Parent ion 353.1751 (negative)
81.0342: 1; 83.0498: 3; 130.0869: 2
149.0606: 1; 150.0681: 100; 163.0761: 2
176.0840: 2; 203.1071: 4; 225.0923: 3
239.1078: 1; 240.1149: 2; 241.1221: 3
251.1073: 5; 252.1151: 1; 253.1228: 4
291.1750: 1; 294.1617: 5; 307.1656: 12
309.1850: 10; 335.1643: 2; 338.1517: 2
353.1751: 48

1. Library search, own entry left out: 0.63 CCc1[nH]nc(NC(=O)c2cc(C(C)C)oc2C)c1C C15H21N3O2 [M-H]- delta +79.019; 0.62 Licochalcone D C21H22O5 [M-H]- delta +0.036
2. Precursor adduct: [M-H]-
3. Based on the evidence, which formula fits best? C22H26O4
4. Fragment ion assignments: 309.1850 C21H25O2-, 294.1617 C20H22O2-, 253.1228 C17H17O2-, 251.1073 C17H15O2-, 225.0923 C15H13O2-, 203.1071 C13H15O2-, 150.0681 C9H10O2-
5. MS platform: Orbitrap ID-X
6. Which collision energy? stepped or merged NCE 20/30/60
